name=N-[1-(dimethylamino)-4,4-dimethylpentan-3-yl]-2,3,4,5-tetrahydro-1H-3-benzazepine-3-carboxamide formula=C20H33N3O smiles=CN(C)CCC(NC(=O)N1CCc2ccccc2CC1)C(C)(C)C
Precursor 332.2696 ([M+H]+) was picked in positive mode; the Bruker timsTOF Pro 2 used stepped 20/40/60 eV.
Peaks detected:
m/z:91.0547 | intensity:101 | ion:C7H7+
m/z:129.0701 | intensity:40 | ion:C10H9+
m/z:131.0860 | intensity:261 | ion:C10H11+
m/z:148.1126 | intensity:102 | ion:C10H14N+
m/z:174.0919 | intensity:262 | ion:C11H12NO+
m/z:185.1655 | intensity:999 | ion:C10H21N2O+
m/z:287.2124 | intensity:207 | ion:C18H27N2O+
m/z:332.2704 | intensity:369 | ion:C20H34N3O+
Ion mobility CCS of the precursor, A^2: 178.7
